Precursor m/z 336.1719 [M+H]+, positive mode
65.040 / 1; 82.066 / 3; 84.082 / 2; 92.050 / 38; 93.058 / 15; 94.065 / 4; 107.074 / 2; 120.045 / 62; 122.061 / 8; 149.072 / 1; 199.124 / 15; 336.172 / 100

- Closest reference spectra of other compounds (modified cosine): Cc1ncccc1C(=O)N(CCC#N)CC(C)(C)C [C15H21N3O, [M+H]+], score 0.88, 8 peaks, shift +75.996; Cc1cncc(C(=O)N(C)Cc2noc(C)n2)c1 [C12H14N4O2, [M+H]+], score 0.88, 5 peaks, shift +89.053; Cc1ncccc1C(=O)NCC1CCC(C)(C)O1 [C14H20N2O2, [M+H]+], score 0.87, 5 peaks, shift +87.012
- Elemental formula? C20H21N3O2
- Assign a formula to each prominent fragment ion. 199.124 C13H15N2+, 122.061 C7H8NO+, 120.045 C7H6NO+, 93.058 C6H7N+, 92.050 C6H6N+
- Present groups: amide; lactam; benzene ring; pyridine; piperidine
- Proposed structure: C(=O)(c1ccc(C)nc1)N1CCC(C2C(=O)Nc3ccccc32)CC1
- Instrument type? Bruker timsTOF Pro 2
- Which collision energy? stepped 20/40/60 eV
- CCS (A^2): 184.5
